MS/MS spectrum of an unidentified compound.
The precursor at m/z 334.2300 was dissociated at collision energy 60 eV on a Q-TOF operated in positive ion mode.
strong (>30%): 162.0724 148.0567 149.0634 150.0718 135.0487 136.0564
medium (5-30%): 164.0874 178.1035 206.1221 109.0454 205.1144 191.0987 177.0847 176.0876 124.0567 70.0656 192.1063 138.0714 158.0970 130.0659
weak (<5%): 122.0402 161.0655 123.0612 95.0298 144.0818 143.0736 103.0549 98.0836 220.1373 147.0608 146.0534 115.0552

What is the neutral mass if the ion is [M+H]+? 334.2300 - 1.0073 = 333.2227 Da.
Searched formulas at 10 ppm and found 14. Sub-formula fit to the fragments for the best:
C19H28FN3O +3.2 ppm, 98%
C9H26F3N9O +4.4 ppm, 27%
C22H27N3 +6.7 ppm, 6%
C12H25F2N9 +7.9 ppm, 31%
C14H31N5O2S +8.6 ppm, 88%
m/z 109.0454 is explained by C19H28FN3O as C7H6F+; no subformula of C14H31N5O2S matches it.
Of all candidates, C19H28FN3O explains the product ions best (+3.2 ppm, RDBE 7).
My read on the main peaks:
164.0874 C10H11FN+, loss of C9H18N2O
162.0724 C10H9FN+, loss of C9H20N2O
150.0718 C9H9FN+, loss of C10H20N2O
149.0634 C9H8FN+, loss of C10H21N2O
148.0567 C9H7FN+, loss of C10H22N2O
136.0564 C8H7FN+, loss of C11H22N2O
135.0487 C8H6FN+, loss of C11H23N2O
Fragment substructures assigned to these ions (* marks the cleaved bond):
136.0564 *NC(C)c1cc(F)ccc1*
135.0487 *NC(C)c1cc(F)ccc1*
With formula C19H28FN3O, the structure that explains the spectrum is N1(c2ccc(F)cc2C(C)NC(=O)C2CCCC2)CCN(C)CC1.
